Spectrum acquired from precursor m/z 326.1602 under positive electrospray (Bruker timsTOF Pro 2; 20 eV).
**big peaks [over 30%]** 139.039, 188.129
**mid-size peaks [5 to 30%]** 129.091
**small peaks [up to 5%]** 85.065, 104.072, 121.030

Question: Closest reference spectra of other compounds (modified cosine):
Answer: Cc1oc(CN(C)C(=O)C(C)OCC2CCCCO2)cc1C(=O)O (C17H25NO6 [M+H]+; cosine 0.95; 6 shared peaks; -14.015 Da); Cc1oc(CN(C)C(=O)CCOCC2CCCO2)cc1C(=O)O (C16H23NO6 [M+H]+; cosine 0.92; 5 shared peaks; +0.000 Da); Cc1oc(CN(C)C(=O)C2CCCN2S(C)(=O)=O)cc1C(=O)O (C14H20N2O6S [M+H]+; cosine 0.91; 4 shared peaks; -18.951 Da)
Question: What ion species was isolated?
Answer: [M+H]+
Question: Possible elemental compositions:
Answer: C9H23N7O4S (-0.9 ppm), C16H23NO6 (+1.2 ppm), C17H27NOS2 (-1.5 ppm), C14H20FN5O3 (-6.4 ppm), C12H25ClFN5S (+8.0 ppm); 29 CHNOPSFCl formulas within 10 ppm
Question: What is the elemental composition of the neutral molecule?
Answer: C16H23NO6
Question: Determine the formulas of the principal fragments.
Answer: 188.129 C9H18NO3+; 139.039 C7H7O3+; 129.091 C7H13O2+; 104.072 C4H10NO2+; 85.065 C5H9O+
Question: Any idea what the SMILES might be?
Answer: Cc1oc(CN(C)C(=O)C(C)OCC2CCCO2)cc1C(=O)O
Question: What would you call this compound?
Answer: 2-methyl-5-({N-methyl-2-[(oxolan-2-yl)methoxy]propanamido}methyl)furan-3-carboxylic acid
